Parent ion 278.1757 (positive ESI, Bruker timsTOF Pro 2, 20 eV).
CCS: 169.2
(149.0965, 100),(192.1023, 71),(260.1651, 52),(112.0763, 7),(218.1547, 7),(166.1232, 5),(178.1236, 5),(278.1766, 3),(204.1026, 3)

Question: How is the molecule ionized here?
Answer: [M+H]+
Question: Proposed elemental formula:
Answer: C16H23NO3
Question: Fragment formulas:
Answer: 260.1651 C16H22NO2+; 192.1023 C11H14NO2+; 149.0965 C10H13O+
Question: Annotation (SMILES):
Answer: Cc1cc(CCNC(=O)CC2(O)CCC2)cc(C)c1O
